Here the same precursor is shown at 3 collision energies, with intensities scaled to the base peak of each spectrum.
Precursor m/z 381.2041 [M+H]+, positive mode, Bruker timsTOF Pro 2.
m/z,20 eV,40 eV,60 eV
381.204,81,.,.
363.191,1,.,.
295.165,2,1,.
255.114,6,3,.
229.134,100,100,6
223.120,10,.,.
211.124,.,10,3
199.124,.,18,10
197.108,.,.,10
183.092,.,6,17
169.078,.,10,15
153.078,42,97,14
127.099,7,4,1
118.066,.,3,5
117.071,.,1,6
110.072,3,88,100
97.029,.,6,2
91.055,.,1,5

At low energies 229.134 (C14H17N2O+) dominates the spectrum; 110.072 (C5H8N3+) does so at high energies.
What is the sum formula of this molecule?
C20H24N6O2
Best-matching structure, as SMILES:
c1(C)nc(CCNC(=O)C2CCOC2c2ccnn2-c2ccccc2C)n[nH]1
